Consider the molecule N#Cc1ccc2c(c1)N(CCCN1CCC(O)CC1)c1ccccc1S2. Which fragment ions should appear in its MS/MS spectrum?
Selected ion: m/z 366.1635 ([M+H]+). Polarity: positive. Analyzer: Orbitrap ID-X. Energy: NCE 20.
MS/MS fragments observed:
strong (>30%): 366.1635 [C21H24N3OS+] 142.1222 [C8H16NO+]
medium (5-30%): 114.0909 [C6H12NO+] 98.0960 [C6H12N+]
